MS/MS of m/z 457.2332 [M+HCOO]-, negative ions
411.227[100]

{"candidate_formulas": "C19H33ClN6O2 (-0.9 ppm), C24H32N2O4 (-2.9 ppm), C16H34ClFN6O3 (-3.6 ppm), C21H42Cl2OS (+4.0 ppm); 33 CHNOPSFCl formulas within 5 ppm", "formula": "C24H32N2O4", "class": "Benzenoids > Benzene and substituted derivatives > Benzoic acids and derivatives", "smiles": "O=C(NC1CCC(Oc2ccc(C(=O)O)cc2)CC1)NC12CC3CC(CC(C3)C1)C2", "name": "trans-AUCB", "instrument": "Orbitrap ID-X", "collision_energy": "NCE 15%"}
